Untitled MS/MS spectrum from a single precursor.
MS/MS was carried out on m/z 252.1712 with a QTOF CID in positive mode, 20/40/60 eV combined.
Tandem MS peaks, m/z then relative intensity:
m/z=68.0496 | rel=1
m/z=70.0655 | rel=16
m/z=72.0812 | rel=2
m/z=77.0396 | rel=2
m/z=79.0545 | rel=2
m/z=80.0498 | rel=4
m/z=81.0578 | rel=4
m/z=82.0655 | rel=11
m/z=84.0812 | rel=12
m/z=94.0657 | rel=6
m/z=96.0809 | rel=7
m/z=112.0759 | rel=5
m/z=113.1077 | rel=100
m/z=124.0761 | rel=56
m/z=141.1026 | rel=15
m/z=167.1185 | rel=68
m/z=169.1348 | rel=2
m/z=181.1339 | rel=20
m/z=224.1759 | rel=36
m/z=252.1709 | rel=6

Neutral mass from [M+H]+: 252.1712 - 1.0073 = 251.1639 Da.
At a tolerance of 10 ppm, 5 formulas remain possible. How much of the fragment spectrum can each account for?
C13H21N3O2 +2.2 ppm, 99%
C10H22FN3O3 -2.4 ppm, 36%
C11H26NO3P -4.4 ppm, 8%
C8H22ClN7 +5.6 ppm, 35%
Going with C13H21N3O2 here - most fragments fit it, +2.2 ppm off, RDBE 5.
Diagnostic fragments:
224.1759 C12H22N3O+, loss of carbon monoxide (CO)
181.1339 C10H17N2O+, loss of C3H5NO
167.1185 C9H15N2O+, loss of C4H7NO
141.1026 C7H13N2O+, loss of C6H9NO
124.0761 C7H10NO+, loss of C6H12N2O
113.1077 C6H13N2+, loss of C7H9NO2
70.0655 C4H8N+, loss of C9H14N2O2
With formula C13H21N3O2, the structure that explains the spectrum is CC(C)c1cnc(CN2CCCNC(=O)C2C)o1.
